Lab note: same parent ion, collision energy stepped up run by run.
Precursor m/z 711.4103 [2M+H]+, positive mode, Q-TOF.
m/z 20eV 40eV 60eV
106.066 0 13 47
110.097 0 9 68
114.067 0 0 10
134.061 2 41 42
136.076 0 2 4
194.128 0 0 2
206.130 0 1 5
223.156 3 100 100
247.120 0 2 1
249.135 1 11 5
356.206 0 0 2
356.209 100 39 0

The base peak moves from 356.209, C19H26N5O2+, at the lowest energy to 223.156, C11H19N4O+, at the highest.
Formula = C19H25N5O2
Smiles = CCn1c(C2C(C3CC3)CCN2C(=O)c2[nH]ccc2C2CC2)n[nH]c1=O
